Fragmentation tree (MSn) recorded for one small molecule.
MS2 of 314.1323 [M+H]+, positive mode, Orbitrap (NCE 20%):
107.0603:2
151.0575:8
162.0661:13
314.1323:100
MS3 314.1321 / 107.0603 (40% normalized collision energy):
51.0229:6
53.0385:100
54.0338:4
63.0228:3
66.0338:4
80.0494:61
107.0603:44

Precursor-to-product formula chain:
C17H20N3OS+, minus C11H13NOS gives C6H7N2+
Q: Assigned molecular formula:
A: C17H19N3OS
Q: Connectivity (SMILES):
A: O=C(N1CCc2ncncc2C1)C1(c2cccs2)CCCC1
